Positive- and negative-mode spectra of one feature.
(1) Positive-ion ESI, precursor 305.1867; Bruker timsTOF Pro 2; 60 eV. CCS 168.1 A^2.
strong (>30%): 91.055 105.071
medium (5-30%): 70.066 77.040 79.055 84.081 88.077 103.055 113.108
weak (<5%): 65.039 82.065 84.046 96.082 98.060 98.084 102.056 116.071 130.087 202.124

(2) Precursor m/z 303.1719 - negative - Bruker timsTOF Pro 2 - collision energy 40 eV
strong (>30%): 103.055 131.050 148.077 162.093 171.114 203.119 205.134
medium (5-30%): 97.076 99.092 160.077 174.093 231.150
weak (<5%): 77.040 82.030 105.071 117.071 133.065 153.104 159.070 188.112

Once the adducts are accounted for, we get 304.1794 from 305.1867 as [M+H]+, 304.1792 from 303.1719 as [M-H]-.
formula: C17H24N2O3
fragments: from the [M-H]- precursor, 205.134 C12H17N2O-, 203.119 C12H15N2O-, 162.093 C10H12NO-, 148.077 C9H10NO-, 131.050 C9H7O-
smiles: O=C(O)CCN1CCCN(C(=O)CCc2ccccc2)CC1
